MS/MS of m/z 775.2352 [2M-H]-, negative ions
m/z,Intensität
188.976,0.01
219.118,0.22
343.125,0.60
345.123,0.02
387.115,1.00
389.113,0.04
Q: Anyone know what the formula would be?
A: C17H25ClN2O4S
Q: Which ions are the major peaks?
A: 387.115 C17H24ClN2O4S-, 343.125 C16H24ClN2O2S-
Q: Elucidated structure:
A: Cc1c(C(=O)O)cc(Cl)cc1S(=O)(=O)NCC1N(C)CCCC1(C)C
Q: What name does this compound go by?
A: 5-chloro-2-methyl-3-{[(1,3,3-trimethylpiperidin-2-yl)methyl]sulfamoyl}benzoic acid
Q: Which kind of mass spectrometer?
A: Bruker timsTOF Pro 2
Q: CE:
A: 40 eV
Q: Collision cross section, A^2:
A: 273.4
